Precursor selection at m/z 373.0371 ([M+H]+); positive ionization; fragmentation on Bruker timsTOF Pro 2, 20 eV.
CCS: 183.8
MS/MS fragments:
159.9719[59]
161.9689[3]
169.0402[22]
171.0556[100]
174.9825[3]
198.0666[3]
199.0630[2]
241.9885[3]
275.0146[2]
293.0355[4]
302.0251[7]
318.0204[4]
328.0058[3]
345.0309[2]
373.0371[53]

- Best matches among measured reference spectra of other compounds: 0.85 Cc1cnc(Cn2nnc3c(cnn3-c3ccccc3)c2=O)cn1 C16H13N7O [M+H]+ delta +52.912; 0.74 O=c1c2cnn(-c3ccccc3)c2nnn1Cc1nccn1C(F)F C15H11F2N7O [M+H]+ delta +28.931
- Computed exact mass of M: 372.0293
- From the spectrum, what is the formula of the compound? C16H10Cl2N6O
- Precursor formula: C16H11Cl2N6O+
- Top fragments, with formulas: 159.9719 C6H4Cl2N+
- Suggested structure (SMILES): O=c1c2cnn(-c3ccccc3)c2nnn1Cc1ncc(Cl)cc1Cl
